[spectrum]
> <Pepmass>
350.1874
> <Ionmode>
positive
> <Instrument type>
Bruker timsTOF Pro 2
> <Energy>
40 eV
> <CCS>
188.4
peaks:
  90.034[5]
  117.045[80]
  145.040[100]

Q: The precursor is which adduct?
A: [M+H]+
Q: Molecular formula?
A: C21H23N3O2
Q: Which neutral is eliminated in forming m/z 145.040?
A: C13H19NO
Q: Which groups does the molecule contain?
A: amide, alcohol, benzene ring, piperidine, pyrimidine
Q: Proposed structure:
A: c1(C(=O)N2CCC(Cc3ccccc3CO)CC2)cc2cccn2cn1
